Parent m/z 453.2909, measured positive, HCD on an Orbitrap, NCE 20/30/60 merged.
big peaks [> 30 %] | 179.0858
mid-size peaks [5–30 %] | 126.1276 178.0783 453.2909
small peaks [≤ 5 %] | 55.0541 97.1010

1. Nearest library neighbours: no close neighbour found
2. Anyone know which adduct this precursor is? [M+H]+
3. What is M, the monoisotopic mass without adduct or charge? 452.2828
4. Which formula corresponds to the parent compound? C31H36N2O
5. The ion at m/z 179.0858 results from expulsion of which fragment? C17H26N2O
6. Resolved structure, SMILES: Cc1cc(C)c(NC(=O)N(Cc2ccc3c(c2)Cc2ccccc2-3)C2CCCCCC2)c(C)c1
